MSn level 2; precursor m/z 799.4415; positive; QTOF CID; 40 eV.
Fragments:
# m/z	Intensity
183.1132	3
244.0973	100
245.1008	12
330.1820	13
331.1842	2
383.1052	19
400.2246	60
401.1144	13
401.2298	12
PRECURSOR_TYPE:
[2M+H]+
What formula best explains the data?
C22H29N3O4
Compute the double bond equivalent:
10
Elucidated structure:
CCOc1cc2c(c3[nH]c(C(=O)N4CCN(C(=O)C(C)C)CC4)cc13)OC(C)C2
